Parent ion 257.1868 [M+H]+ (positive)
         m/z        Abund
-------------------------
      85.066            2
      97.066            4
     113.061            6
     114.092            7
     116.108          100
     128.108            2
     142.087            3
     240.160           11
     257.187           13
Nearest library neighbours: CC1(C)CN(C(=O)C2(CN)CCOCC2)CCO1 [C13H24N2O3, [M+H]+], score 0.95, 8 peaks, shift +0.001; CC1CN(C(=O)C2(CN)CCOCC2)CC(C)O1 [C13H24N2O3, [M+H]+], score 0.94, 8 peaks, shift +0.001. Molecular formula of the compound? C13H24N2O3. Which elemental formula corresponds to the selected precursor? C13H25N2O3+. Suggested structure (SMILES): CCC1CN(C(=O)C2(CN)CCOCC2)CCO1. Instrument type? Bruker timsTOF Pro 2. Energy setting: 20 eV. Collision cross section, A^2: 162.2.
